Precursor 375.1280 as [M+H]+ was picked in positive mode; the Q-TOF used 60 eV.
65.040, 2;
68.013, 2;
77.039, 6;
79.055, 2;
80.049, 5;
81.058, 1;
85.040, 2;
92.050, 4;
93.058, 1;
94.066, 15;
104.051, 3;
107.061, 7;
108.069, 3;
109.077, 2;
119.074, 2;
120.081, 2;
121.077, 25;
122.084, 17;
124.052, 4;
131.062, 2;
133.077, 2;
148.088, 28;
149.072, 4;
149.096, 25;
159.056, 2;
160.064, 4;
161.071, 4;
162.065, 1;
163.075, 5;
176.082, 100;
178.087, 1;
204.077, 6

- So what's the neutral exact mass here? 374.1202
- What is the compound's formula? C15H17F3N4O4
- Which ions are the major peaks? 204.077 C10H10N3O2+, 161.071 C9H9N2O+
- Deduced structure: COC(=O)C(CC(F)(F)F)NC(=O)Cc1c(C)nc2cc(=O)[nH]n2c1C
